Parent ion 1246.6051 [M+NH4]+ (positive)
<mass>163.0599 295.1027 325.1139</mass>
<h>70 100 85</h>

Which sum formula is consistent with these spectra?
C56H92O29
Proposed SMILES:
CC1CCC2(OC1)OC1C(O)C3C4CCC5CC(OC6OC(CO)C(OC7OC(CO)C(O)C(OC8OCC(O)C(O)C8O)C7OC7OC(CO)C(O)C(OC8OC(CO)C(O)C(O)C8O)C7O)C(O)C6O)C(O)CC5(C)C4CCC3(C)C1C2C
Proper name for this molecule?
Digitonin
The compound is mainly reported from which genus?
Digitalis
MS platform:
Orbitrap ID-X
Collision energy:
15% (normalized)
